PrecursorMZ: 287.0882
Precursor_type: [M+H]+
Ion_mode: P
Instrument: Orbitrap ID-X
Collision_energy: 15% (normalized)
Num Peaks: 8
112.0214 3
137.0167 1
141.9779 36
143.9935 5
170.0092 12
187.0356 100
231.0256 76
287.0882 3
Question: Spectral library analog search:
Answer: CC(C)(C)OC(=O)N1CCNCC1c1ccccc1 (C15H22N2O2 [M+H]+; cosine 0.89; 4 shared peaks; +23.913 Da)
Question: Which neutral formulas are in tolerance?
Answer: C12H18N2O2S2 (-0.2 ppm), C8H14F3N4O2P (+1.0 ppm), C11H18Cl2F2N2 (-2.1 ppm), C12H13ClF2N4 (+4.3 ppm); 21 CHNOPSFCl formulas within 5 ppm
Question: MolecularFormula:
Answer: C12H18N2O2S2
Question: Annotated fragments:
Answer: 231.0256 C8H11N2O2S2+, 187.0356 C7H11N2S2+, 170.0092 C7H8NS2+, 143.9935 C5H6NS2+, 141.9779 C5H4NS2+
Question: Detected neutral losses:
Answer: C4H8 (butene) to 231.0256, C5H8O2 (a Boc group, as isobutene + CO2) to 187.0356
Question: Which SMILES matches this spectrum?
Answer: CC(C)(C)OC(=O)NCCSSc1ccccn1
